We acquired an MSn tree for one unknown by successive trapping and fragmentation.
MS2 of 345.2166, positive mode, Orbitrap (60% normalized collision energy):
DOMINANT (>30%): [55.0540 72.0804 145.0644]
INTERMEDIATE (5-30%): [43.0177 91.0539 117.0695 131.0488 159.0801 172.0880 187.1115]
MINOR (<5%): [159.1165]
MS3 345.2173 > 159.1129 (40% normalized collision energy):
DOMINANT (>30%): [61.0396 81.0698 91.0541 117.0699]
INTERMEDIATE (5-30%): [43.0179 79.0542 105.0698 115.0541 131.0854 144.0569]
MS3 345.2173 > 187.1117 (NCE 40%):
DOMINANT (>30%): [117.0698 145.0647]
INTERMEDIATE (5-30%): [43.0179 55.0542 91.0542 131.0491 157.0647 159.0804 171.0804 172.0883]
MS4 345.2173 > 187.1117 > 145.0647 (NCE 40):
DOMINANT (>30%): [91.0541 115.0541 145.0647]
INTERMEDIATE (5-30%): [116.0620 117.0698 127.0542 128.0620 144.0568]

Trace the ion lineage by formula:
C20H29N2O3+ -(C13H14O)-> C7H15N2O2+
C20H29N2O3+ -(C7H14N2O2)-> C13H15O+ -(C3H6)-> C10H9O+
Q: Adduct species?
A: [M+H]+
Q: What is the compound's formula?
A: C20H28N2O3
Q: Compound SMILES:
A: Cc1c(C(NC(=O)NC2CCC(O)CC2)C(C)C)oc2ccccc12
